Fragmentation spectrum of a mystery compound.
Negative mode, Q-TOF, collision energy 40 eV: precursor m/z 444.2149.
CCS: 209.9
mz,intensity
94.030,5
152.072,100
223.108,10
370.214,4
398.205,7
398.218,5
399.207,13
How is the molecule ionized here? [M+HCOO]-. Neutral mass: 399.2158. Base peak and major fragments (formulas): 398.205 C22H28N3O4-; 370.214 C21H28N3O3-; 223.108 C11H15N2O3-; 152.072 C8H10NO2-; 94.030 C5H4NO-. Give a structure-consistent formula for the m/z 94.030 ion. C5H4NO-. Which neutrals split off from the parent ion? CH2O2 (formic acid from the adduct) to 398.205. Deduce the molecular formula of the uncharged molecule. C22H29N3O4. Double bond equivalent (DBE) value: 10. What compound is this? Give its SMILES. C1(=O)C2CCCCC2C(=O)N1C(C)C(=O)NCc1cccnc1OC1CCCC1.
